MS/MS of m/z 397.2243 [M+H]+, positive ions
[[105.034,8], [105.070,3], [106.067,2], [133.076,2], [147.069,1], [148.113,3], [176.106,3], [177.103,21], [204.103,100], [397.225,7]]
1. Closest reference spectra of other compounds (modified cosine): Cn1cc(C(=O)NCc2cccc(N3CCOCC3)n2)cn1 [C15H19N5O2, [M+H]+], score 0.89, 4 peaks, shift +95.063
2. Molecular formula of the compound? C22H28N4O3
3. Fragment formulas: 204.103 C12H14NO2+, 177.103 C10H13N2O+, 105.034 C7H5O+
4. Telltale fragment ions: 105.034 = benzoyl
5. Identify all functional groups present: amide; benzene ring; pyridine; morpholine
6. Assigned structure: CCN(CC)C(=O)c1ccc(C(=O)NCc2cccc(N3CCOCC3)n2)cc1
7. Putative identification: N1,N1-diethyl-N4-{[6-(morpholin-4-yl)pyridin-2-yl]methyl}benzene-1,4-dicarboxamide
8. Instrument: Bruker timsTOF Pro 2
9. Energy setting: 40 eV
10. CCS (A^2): 208.3
